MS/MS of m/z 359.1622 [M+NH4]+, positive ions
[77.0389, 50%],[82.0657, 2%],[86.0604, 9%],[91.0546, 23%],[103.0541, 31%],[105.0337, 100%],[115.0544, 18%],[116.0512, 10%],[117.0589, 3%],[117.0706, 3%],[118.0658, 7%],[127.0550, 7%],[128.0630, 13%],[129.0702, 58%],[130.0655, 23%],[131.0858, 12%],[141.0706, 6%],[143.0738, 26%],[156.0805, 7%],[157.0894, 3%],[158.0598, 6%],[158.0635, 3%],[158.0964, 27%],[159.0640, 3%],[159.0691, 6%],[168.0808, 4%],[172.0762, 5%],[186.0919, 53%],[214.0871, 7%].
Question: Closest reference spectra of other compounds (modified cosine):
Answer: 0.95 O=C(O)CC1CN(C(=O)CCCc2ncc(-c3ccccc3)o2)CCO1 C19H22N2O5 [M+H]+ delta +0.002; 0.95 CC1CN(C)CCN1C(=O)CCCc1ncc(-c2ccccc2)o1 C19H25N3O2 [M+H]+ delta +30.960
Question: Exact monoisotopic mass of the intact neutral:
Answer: 341.1297
Question: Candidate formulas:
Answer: C9H18ClF2N9O (-2.1 ppm), C13H25Cl2N3O3 (+3.2 ppm), C16H23NO5S (-3.9 ppm), C16H21ClFN3O2 (-6.6 ppm), C12H22ClF2N5S (+9.2 ppm); 55 CHNOPSFCl formulas within 10 ppm
Question: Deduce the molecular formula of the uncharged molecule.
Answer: C16H23NO5S
Question: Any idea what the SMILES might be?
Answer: COCc1ccccc1S(=O)(=O)N1CCOC2(CCOCC2)C1
Question: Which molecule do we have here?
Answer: 4-[2-(methoxymethyl)benzenesulfonyl]-1,9-dioxa-4-azaspiro[5.5]undecane
Question: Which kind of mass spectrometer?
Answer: Bruker timsTOF Pro 2
Question: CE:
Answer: 60 eV
Question: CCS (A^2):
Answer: 190.4
